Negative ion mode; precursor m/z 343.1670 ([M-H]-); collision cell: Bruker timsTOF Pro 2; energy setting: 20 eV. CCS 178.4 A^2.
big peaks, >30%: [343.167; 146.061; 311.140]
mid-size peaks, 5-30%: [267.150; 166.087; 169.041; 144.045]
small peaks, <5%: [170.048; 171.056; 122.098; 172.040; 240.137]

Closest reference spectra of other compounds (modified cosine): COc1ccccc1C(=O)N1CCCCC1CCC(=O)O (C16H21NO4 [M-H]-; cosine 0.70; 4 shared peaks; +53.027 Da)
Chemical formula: C19H24N2O4
MS2 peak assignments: 311.140 C18H19N2O3-, 267.150 C17H19N2O-, 169.041 C10H5N2O-, 166.087 C9H12NO2-, 146.061 C9H8NO-
Functional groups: ester, amide, lactam, methoxy, benzene ring
Resolved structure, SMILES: C1CCCC(NC(=O)CC2C(=O)Nc3ccccc32)(C(=O)OC)CC1
